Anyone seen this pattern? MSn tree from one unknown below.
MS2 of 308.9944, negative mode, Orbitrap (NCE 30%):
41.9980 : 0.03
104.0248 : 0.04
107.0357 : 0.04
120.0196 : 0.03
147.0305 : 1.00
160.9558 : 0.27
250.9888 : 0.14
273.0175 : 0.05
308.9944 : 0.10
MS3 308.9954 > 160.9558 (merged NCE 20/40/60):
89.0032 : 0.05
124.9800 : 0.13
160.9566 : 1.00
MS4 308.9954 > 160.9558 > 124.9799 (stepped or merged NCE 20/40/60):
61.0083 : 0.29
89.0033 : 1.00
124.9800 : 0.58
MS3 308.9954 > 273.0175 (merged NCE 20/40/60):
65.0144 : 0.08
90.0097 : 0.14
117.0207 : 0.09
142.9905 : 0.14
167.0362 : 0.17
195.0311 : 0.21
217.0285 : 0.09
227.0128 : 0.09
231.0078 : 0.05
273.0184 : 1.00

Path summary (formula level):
C12H7Cl2N4O2- -(C6H4N4O)-> C6H3Cl2O- -(ClH)-> C6H2ClO-
C12H7Cl2N4O2- -(ClH)-> C12H6ClN4O2-
{"adduct": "[M-H]-", "formula": "C12H8Cl2N4O2", "smiles": "N#Cc1cn[nH]c1NC(=O)COc1ccc(Cl)cc1Cl", "name": "N-(4-cyano-1H-pyrazol-5-yl)-2-(2,4-dichlorophenoxy)acetamide"}
